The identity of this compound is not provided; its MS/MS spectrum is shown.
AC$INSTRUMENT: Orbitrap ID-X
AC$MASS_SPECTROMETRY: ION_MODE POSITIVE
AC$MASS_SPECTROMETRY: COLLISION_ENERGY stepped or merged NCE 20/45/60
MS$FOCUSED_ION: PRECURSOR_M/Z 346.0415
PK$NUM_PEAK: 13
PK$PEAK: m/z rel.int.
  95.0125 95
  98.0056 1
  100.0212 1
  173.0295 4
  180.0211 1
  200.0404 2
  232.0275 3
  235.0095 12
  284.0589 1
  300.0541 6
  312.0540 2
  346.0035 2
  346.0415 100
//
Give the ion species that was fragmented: [M+H]+
Formula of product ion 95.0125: C5H3O2+
Formula: C16H12ClN3O2S
Total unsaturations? 12
Functional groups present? amide; thioether; benzene ring; furan; pyrazole; aryl chloride
Translate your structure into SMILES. O=C(Nc1c2c(nn1-c1cccc(Cl)c1)CSC2)c1ccco1
